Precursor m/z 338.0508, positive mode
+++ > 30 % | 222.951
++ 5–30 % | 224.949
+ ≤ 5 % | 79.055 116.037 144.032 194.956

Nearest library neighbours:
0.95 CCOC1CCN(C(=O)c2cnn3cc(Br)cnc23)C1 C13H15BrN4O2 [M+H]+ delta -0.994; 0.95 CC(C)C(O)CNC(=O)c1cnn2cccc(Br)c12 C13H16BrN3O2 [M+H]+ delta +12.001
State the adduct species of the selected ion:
[M+H]+
What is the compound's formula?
C14H16BrN3O2
Peak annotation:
222.951 C8H4BrN2O+, 194.956 C7H4BrN2+
Structure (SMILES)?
C1CCC(O)CCN1C(=O)c1cnn2cccc(Br)c12
Instrument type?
Bruker timsTOF Pro 2
Which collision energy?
40 eV
Collision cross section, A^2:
163.6
